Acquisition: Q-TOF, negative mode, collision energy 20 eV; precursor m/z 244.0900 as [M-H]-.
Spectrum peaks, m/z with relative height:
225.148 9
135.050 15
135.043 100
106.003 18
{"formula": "C13H12FN3O", "precursor_ion": "C13H11FN3O-", "smiles": "CCc1nc(C#N)c(NCc2ccc(F)cc2)o1"}
